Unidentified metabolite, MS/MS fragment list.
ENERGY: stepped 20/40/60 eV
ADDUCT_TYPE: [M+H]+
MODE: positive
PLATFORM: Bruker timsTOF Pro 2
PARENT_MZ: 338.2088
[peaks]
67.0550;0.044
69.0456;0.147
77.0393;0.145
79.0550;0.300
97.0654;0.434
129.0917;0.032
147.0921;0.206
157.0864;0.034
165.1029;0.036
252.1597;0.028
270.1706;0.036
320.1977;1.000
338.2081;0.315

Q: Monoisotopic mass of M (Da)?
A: 337.2002
Q: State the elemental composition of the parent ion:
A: C17H28N3O4+
Q: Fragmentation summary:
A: 320.1977 C17H26N3O3+, 147.0921 C9H11N2+, 97.0654 C6H9O+, 79.0550 C6H7+, 69.0456 C3H5N2+
Q: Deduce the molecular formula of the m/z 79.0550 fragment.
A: C6H7+
Q: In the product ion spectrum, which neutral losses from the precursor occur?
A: H2O (water) to 320.1977
Q: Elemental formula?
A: C17H27N3O4
Q: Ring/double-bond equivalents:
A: 6
Q: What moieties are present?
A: amide; alcohol; methoxy; pyrazole
Q: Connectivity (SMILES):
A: COCC1(C(=O)NC2CC(Cn3cccn3)CC2O)CCOCC1
